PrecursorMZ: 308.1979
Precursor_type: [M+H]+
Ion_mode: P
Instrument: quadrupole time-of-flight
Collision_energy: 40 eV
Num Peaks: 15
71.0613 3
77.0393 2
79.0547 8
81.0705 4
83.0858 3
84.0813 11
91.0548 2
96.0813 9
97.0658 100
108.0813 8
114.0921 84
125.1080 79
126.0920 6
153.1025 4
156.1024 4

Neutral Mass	307.1896
Formula	C16H25N3O3
Groups	amide
Smiles	O=C(C)NC(c1nc(C2CCCCC2)no1)C1CCOCC1
